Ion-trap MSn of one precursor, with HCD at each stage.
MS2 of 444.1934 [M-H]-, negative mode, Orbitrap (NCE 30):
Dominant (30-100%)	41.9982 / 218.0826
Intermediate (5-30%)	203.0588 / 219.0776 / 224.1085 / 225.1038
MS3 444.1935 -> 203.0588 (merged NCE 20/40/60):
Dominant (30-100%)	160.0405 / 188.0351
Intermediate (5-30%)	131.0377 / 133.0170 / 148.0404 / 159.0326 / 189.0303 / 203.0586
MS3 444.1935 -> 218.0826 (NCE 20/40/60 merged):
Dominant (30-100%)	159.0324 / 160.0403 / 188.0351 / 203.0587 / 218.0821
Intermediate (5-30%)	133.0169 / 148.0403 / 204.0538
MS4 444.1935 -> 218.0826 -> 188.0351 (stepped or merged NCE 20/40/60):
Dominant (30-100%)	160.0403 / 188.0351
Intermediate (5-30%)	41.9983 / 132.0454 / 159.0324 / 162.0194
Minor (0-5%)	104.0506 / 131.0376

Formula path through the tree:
C26H26N3O4- -(C15H17N2O)-> C11H9NO3-
C26H26N3O4- -(C14H14N2O)-> C12H12NO3- -(C2H6)-> C10H6NO3-
- Give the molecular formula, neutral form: C26H27N3O4
- Inferred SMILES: COc1ccc(N2CC(NC(=O)NC(c3ccccc3)c3ccccc3)CC2=O)cc1OC
